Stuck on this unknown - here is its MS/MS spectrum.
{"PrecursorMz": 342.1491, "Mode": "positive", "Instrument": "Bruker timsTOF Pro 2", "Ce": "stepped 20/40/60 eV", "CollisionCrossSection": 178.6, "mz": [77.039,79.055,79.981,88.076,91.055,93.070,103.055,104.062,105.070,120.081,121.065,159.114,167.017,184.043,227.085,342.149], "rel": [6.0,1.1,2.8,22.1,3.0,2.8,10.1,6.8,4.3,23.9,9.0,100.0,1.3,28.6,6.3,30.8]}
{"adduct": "[M+H]+", "neutral_mass": "341.1409", "precursor_ion": "C15H24N3O4S+", "fragments": "184.043 C8H10NO2S+, 159.114 C7H15N2O2+, 88.076 C4H10NO+", "diagnostic_ions": "91.055 = benzyl/tropylium, 77.039 = phenyl", "formula": "C15H23N3O4S", "rdbe": "6", "groups": "amide; tertiary amine; sulfonamide; benzene ring; morpholine", "smiles": "CC(c1ccc(S(N)(=O)=O)cc1)N(C)CC(=O)N1CCOCC1"}
